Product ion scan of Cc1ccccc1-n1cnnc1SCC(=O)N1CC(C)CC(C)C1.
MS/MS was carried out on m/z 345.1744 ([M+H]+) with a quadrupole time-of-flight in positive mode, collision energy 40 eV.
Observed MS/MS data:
  "114.1279","67"
  "142.0651","62"
  "150.0377","200"
  "160.0874","72"
  "177.0487","95"
  "204.0596","749"
  "232.0544","1000"
  "234.0515","68"
Collision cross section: 184.8
